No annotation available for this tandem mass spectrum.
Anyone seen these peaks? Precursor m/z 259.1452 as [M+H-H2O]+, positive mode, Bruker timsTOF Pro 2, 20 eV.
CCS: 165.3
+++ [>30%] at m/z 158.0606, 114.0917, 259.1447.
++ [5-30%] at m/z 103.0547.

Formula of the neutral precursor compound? C15H20N2O3. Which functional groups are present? amide; lactam; benzene ring. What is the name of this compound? N-[2-(2-methylphenoxy)propyl]-5-oxopyrrolidine-2-carboxamide. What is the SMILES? Cc1ccccc1OC(C)CNC(=O)C1CCC(=O)N1.
